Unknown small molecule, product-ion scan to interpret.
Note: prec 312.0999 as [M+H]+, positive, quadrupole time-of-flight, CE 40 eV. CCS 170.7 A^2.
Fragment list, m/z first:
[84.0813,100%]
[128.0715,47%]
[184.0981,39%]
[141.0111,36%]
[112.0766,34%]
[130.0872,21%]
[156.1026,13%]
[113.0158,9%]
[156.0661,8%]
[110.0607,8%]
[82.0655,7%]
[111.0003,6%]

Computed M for [M+H]+: 312.0999 - 1.0073 = 311.0926
Against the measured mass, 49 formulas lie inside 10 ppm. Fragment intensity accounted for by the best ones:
C15H18ClNO4 +0.6 ppm, 100%
C14H18NO5P +1.2 ppm, 100%
C8H18ClN7O2S -1.6 ppm, 100%
C11H19FNO6P -2.5 ppm, 100%
C9H19ClN5O3P +3.9 ppm, 100%
Fragments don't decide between C15H18ClNO4 and C14H18NO5P here. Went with C15H18ClNO4 (+0.6 ppm, RDBE 7).
Working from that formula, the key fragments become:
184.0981 C9H14NO3+, loss of C6H5ClO
141.0111 C7H6ClO+, loss of C8H13NO3
128.0715 C6H10NO2+, loss of C9H9ClO2
112.0766 C6H10NO+, loss of C9H9ClO3
84.0813 C5H10N+, loss of C10H9ClO4
Pretty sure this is 1-[3-(2-chlorophenoxy)propanoyl]-3-methylpyrrolidine-3-carboxylic acid, C15H18ClNO4, SMILES CC1(C(=O)O)CCN(C(=O)CCOc2ccccc2Cl)C1.
